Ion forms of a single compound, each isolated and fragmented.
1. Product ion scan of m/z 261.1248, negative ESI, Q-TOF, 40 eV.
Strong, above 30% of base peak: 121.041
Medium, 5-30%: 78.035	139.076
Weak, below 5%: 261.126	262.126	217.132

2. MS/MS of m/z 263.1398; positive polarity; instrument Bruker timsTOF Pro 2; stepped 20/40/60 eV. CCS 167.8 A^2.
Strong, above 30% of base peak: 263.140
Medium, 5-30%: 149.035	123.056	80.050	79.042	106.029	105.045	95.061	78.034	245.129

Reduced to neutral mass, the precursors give 262.1321 from 261.1248 as [M-H]-, 262.1325 from 263.1398 as [M+H]+.
formula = C14H18N2O3
fragments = from the [M-H]- precursor, 139.076 C8H11O2-, 121.041 C6H5N2O-, 78.035 C5H4N-
name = 2-(pyridine-4-amido)cycloheptane-1-carboxylic acid
smiles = c1cnccc1C(=O)NC1CCCCCC1C(=O)O
